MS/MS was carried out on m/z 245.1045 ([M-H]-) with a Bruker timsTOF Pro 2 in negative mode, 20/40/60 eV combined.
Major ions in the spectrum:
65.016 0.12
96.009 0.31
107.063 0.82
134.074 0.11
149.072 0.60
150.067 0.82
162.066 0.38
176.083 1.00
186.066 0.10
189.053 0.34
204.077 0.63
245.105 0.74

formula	C12H14N4O2
smiles	Cc1cc(CNC(=O)c2cc(C3CC3)[nH]n2)on1
name	5-cyclopropyl-N-[(3-methyl-1,2-oxazol-5-yl)methyl]-1H-pyrazole-3-carboxamide
